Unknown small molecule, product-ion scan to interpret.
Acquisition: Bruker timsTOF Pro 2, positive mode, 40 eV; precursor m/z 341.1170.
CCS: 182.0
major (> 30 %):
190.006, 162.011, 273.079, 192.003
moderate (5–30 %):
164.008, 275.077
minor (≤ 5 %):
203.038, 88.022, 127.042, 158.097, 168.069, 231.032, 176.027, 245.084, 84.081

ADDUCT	[M+H]+
FRAGMENTS	273.079 C15H14ClN2O+, 190.006 C10H5ClNO+, 162.011 C9H5ClN+
FORMULA	C18H17ClN4O
GROUPS	amide; benzene ring; pyridine; pyrrolidine; pyrazole; aryl chloride
SMILES	O=C(c1ccnc2cc(Cl)ccc12)N1CCCC1Cn1cccn1
NAME	7-chloro-4-{2-[(1H-pyrazol-1-yl)methyl]pyrrolidine-1-carbonyl}quinoline
